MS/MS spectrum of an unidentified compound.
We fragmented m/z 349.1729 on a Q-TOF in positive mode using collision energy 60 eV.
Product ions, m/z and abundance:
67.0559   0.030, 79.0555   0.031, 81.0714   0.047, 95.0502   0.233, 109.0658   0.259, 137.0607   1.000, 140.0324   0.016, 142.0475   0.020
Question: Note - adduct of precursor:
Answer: [M+H]+
Question: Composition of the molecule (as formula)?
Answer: C19H22F2N2O2
Question: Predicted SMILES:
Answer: Cc1oc(C)c(C(=O)NCC2CCN(c3ccc(F)c(F)c3)C2)c1C
